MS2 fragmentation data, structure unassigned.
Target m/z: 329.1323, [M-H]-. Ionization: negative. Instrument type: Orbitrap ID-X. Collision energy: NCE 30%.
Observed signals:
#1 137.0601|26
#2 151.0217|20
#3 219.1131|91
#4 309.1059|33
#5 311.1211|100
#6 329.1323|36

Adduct [M-H]- -> M = 329.1323 + 1.0073 = 330.1396 Da
5 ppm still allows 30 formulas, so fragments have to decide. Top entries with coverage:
C8H20F2N8O2S -0.7 ppm, 93%
C18H22N2O2S -1.9 ppm, 100%
C9H24FN6O2PS -2.2 ppm, 93%
C10H24ClFN6OS -2.8 ppm, 93%
Formula C18H22N2O2S matches the most product ion signal (-1.9 ppm, 9 rings plus double bonds).
Given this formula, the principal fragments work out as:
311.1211 C18H19N2OS-, loss of water (H2O)
219.1131 C12H15N2O2-, loss of C6H6S
151.0217 C8H7OS-, loss of C10H14N2O
Fragments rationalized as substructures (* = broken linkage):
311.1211 *C1(CNC(=O)c2cccc(N(C)C)c2)CCCc2sccc21
219.1131 *CC(*)(O)CNC(=O)c1cccc(N(C)C)c1
151.0217 *C1(O)CCCc2sccc21
Output: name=3-(dimethylamino)-N-[(4-hydroxy-4,5,6,7-tetrahydro-1-benzothiophen-4-yl)methyl]benzamide; formula=C18H22N2O2S; smiles=CN(C)c1cccc(C(=O)NCC2(O)CCCc3sccc32)c1
Chiral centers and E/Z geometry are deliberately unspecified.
